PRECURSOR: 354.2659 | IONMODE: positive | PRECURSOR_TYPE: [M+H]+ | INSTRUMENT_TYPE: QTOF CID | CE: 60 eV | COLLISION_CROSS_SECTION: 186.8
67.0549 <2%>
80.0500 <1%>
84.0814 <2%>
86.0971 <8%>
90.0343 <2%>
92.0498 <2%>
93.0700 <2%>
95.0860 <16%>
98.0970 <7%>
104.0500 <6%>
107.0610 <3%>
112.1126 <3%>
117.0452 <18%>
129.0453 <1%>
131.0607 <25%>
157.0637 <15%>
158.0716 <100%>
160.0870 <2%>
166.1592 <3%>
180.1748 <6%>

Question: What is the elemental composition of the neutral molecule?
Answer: C21H31N5
Question: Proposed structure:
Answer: c1cncc(C(NCC2(N3CCCCC3)CCCCC2)c2ncc[nH]2)c1
